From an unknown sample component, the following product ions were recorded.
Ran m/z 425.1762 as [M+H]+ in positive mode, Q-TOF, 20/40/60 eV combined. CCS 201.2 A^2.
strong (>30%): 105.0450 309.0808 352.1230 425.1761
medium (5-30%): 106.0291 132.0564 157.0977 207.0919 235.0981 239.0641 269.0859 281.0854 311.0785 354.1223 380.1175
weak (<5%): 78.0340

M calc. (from [M+H]+): 425.1762 - 1.0073 = 424.1689 Da
Considering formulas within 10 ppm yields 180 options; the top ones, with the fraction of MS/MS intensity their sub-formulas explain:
C13H26ClFN10OS +1.2 ppm, 90%
C12H26FN10O2PS +1.6 ppm, 96%
C21H24N6O2S +1.8 ppm, 96%
Result: C21H24N6O2S (+1.8 ppm, RDBE 13). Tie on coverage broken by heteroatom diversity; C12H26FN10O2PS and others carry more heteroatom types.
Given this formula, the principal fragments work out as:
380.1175 C19H18N5O2S+, loss of dimethylamine or ethylamine (C2H7N)
352.1230 C18H18N5OS+, loss of C3H7NO
309.0808 C16H13N4OS+, loss of C5H12N2O
269.0859 C14H13N4S+, loss of C7H12N2O2
235.0981 C14H11N4+, loss of C7H14N2O2S
Cleavage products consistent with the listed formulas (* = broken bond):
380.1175 *C(=O)C(C)NC(=O)CSc1nnc(-c2ccncc2)n1-c1ccccc1C
352.1230 *C(C)NC(=O)CSc1nnc(-c2ccncc2)n1-c1ccccc1C
309.0808 *C(=O)CSc1nnc(-c2ccncc2)n1-c1ccccc1C
269.0859 *Sc1nnc(-c2ccncc2)n1-c1ccccc1C
So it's Cc1ccccc1-n1c(SCC(=O)NC(C)C(=O)N(C)C)nnc1-c1ccncc1, which fits C21H24N6O2S.
